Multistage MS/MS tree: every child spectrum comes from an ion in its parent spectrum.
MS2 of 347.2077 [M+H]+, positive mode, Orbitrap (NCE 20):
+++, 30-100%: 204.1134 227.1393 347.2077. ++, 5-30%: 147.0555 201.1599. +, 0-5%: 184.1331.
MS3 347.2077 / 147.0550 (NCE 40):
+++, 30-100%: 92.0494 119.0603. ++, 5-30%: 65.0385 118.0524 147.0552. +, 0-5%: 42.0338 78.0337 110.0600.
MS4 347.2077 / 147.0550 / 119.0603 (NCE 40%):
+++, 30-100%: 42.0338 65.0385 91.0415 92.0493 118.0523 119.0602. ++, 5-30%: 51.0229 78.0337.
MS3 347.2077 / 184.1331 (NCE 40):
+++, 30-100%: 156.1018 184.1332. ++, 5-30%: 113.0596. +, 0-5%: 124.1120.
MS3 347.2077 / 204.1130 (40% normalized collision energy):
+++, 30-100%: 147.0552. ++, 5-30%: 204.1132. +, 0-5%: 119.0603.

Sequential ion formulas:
C18H27N4O3+, minus C10H20N2O2 gives C8H7N2O+, minus CO gives C7H7N2+
C18H27N4O3+, minus C8H9N3O gives C10H18NO2+
C18H27N4O3+, minus C7H13NO2 gives C11H14N3O+
1. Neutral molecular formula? C18H26N4O3
2. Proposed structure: COC(=O)C1CCN(CCCNC(=O)c2cc3c(ccn3C)[nH]2)CC1
